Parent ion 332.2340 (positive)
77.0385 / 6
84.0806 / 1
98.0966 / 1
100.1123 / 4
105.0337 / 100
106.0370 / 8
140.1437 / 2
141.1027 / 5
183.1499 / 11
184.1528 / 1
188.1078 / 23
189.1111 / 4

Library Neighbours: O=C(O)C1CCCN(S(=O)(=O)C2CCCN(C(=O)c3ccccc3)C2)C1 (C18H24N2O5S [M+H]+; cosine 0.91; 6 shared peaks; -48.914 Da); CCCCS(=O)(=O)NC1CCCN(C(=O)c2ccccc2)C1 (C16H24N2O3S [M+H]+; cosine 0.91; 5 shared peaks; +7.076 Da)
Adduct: [M+H]+
Neutral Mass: 331.2260
Formula: C19H29N3O2
Fragments: 188.1078 C12H14NO+; 183.1499 C10H19N2O+; 105.0337 C7H5O+
Diagnostic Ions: 105.0337 = benzoyl; 77.0385 = phenyl
Smiles: CCN(CC)CCNC(=O)C1CCCCN1C(=O)c1ccccc1
Instrument: Bruker timsTOF Pro 2
Collision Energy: 40 eV
Ccs: 177.8
